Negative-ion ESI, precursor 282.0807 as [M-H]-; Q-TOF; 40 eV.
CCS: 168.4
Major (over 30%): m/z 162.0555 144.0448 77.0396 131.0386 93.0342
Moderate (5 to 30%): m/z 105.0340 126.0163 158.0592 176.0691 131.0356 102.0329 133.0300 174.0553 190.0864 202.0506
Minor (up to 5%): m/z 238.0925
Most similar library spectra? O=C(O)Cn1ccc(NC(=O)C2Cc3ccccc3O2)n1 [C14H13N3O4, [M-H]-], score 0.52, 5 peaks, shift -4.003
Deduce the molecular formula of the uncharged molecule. C13H17NO4S
Note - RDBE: 6
Please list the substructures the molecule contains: carboxylic acid; amide; methoxy; thioether; benzene ring
Canonical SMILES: COc1ccccc1C(=O)NC(CCSC)C(=O)O
